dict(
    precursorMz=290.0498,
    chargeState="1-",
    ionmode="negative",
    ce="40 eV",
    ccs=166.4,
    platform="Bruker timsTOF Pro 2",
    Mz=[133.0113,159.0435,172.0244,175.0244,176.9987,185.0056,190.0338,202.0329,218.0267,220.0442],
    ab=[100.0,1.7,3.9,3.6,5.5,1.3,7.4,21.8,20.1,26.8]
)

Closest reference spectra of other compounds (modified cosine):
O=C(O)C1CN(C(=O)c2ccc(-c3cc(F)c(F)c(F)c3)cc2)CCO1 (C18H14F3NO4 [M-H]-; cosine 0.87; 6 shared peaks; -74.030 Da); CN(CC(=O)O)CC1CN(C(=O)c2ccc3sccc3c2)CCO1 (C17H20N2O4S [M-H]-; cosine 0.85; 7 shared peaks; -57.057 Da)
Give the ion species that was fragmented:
[M-H]-
Determine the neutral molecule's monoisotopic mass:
291.0565
Formulas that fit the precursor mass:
C6H15ClFN5O3S (+0.9 ppm), C14H13NO4S (+1.9 ppm), C13H16Cl2FNO (-7.6 ppm); 45 CHNOPSFCl formulas within 10 ppm
Empirical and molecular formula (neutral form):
C14H13NO4S
Assigned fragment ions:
220.0442 C11H10NO2S-, 218.0267 C11H8NO2S-, 202.0329 C11H8NOS-, 190.0338 C10H8NOS-, 133.0113 C8H5S-
Report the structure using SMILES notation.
O=C(O)C1CN(C(=O)c2ccc3sccc3c2)CCO1
